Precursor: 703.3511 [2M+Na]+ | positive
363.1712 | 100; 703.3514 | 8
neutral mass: 340.1812
formula: C18H21FN6
instrument: Bruker timsTOF Pro 2
collision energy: 20 eV
ccs: 285.2
